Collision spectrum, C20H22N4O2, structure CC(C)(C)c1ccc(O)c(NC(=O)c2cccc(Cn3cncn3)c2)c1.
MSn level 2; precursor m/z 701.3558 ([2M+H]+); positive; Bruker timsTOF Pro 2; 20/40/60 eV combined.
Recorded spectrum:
Tall [>30%]: m/z 351.182, 186.066
Medium [5-30%]: m/z 226.087, 295.119, 282.149
Short [<5%]: m/z 118.042
Collision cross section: 264.6
